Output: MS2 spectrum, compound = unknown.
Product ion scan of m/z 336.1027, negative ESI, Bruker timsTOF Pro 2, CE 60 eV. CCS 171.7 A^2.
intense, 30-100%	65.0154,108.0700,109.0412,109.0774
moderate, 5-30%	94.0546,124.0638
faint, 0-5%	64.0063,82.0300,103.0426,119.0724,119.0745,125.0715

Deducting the [M-H]- adduct from the precursor gives 336.1027 + 1.0073 = 337.1100 Da.
Accurate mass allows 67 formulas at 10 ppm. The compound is C15H19N3O4S (+1.0 ppm, 8 rings plus double bonds).
Breaking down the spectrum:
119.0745 C8H9N-, loss of C7H9N2O4S
109.0774 C6H9N2-, loss of C9H9NO4S
108.0700 C6H8N2-, loss of C9H10NO4S
94.0546 C5H6N2-, loss of C10H12NO4S
65.0154 C3HN2-, loss of C12H17NO4S
Everything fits 4-ethyl-3-[2-(propan-2-yl)-1H-imidazole-4-sulfonamido]benzoic acid, C15H19N3O4S, SMILES CCc1ccc(C(=O)O)cc1NS(=O)(=O)c1c[nH]c(C(C)C)n1.
